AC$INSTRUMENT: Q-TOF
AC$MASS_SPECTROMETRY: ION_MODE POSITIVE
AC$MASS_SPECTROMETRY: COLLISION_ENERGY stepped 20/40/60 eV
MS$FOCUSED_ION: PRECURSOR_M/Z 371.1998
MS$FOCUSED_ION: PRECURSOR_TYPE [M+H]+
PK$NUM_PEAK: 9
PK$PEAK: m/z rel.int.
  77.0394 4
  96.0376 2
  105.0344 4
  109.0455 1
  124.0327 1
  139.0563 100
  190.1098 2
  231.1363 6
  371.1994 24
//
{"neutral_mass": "370.1917", "precursor_ion": "C19H24FN6O+", "fragments": "139.0563 C8H8FO+; 105.0344 C7H5O+", "formula": "C19H23FN6O", "rdbe": "11", "groups": "methoxy; tertiary amine; benzene ring; piperazine; imidazole; pyrimidine; aryl fluoride", "smiles": "CCn1cnc2c(N3CCN(Cc4ccc(OC)c(F)c4)CC3)ncnc21"}
